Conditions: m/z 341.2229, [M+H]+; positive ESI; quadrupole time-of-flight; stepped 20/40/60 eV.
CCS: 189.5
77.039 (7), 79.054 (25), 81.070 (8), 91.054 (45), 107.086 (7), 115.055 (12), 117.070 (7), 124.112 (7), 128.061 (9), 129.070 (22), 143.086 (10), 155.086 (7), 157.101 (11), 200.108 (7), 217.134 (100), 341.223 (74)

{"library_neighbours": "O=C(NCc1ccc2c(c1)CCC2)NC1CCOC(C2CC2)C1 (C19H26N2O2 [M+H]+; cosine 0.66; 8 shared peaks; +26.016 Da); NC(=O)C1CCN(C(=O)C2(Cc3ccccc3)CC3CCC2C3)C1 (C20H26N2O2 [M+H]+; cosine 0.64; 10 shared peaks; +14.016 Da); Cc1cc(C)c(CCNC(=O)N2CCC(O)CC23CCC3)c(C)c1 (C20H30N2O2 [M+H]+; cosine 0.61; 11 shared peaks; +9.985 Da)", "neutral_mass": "340.2151", "formula": "C21H28N2O2", "fragments": "217.134 C13H17N2O+; 157.101 C12H13+; 143.086 C11H11+; 129.070 C10H9+; 128.061 C10H8+; 115.055 C9H7+; 91.054 C7H7+; 79.054 C6H7+", "smiles": "O=C(NC1CCOC12CCCC2)N1CC2CC(c3ccccc3)C2C1"}
